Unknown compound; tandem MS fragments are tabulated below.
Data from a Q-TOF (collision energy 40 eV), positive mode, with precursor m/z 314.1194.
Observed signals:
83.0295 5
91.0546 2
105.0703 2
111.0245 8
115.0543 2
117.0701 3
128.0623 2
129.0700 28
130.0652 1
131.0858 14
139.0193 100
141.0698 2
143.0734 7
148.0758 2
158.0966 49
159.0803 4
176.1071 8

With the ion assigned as [M+H]+, the free molecule has mass 314.1194 - 1.0073 = 313.1121.
Mass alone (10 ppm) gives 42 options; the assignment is C18H16FNO3, error +2.2 ppm, RDBE 11.
The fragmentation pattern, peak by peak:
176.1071 C11H14NO+, loss of C7H3FO2
158.0966 C11H12N+, loss of C7H5FO3
139.0193 C7H4FO2+, loss of C11H13NO
131.0858 C10H11+, loss of C8H6FNO3
129.0700 C10H9+, loss of C8H8FNO3
Parts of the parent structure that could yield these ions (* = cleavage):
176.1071 *N1CCC2(C1)OCc1ccccc12
139.0193 *C(=O)c1ccc(F)cc1O
The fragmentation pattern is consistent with O=C(c1ccc(F)cc1O)N1CCC2(C1)OCc1ccccc12, formula C18H16FNO3.
Note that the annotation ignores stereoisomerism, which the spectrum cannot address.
